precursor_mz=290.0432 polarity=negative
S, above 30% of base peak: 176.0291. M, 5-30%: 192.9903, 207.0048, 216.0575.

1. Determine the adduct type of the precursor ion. [M-H]-
2. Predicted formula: C13H13N3OS2
3. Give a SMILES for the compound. C=CCNC(=O)CSc1nc(-c2ccccc2)ns1
4. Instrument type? Bruker timsTOF Pro 2
5. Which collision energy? 20 eV
6. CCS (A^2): 167.8
